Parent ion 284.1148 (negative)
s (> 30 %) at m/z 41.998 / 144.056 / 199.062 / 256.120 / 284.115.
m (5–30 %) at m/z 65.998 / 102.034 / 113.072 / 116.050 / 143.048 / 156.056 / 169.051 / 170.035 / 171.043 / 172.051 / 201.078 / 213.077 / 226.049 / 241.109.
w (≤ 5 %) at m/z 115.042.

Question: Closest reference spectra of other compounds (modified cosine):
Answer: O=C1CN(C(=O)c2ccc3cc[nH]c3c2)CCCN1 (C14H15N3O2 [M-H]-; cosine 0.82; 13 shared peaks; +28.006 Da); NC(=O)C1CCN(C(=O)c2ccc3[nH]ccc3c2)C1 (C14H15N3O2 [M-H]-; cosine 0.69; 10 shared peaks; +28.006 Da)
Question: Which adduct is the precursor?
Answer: [M-H]-
Question: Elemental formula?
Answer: C14H15N5O2
Question: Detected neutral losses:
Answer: CO (carbon monoxide) to 256.120
Question: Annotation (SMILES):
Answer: O=C1CN(C(=O)c2cn[nH]c2-c2ccncc2)CCCN1
Question: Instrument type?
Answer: Orbitrap ID-X
Question: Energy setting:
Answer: NCE 45%
